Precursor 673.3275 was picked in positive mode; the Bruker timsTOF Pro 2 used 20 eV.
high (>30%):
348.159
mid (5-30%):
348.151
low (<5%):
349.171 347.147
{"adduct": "[2M+Na]+", "formula": "C20H23NO3"}
